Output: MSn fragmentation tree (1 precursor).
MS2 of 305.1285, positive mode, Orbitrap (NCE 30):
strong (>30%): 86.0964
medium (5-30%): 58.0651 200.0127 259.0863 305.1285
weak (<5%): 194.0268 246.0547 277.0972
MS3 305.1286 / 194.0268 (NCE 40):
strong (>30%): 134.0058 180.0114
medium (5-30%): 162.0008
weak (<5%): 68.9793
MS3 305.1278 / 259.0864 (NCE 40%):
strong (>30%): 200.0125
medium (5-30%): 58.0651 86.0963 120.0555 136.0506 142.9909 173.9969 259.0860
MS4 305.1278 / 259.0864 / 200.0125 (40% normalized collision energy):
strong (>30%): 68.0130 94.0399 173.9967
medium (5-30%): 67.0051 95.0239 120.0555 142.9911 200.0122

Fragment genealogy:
C11H21N4O4S+, minus C2H6O gives C9H15N4O3S+, minus C3H9N gives C6H6N3O3S+
Which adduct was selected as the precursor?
[M+H]+
Assigned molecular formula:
C11H20N4O4S
Propose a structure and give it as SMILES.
c1(S(=O)(=O)NCCN(C)CC)[nH]ncc1C(=O)OCC
